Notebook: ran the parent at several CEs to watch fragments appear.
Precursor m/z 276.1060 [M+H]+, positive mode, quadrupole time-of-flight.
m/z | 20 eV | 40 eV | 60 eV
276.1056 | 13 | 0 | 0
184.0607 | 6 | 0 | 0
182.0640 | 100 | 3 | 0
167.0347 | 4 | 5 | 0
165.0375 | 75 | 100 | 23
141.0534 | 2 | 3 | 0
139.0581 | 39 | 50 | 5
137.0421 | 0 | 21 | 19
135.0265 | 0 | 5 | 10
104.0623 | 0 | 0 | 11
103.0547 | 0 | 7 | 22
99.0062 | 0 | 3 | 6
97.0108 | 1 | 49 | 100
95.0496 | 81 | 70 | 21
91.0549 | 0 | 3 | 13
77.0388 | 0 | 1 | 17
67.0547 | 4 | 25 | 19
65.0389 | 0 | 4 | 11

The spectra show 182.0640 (C9H12NOS+) as the strongest signal at low energy, with 97.0108 (C5H5S+) taking its place at high energy.
1. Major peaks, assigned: 182.0640 C9H12NOS+; 165.0375 C9H9OS+; 139.0581 C8H11S+; 137.0421 C8H9S+; 97.0108 C5H5S+; 95.0496 C6H7O+; 77.0388 C6H5+; 67.0547 C5H7+
2. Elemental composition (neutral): C15H17NO2S
3. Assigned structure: O=C(NCCc1ccco1)c1csc2c1CCCC2
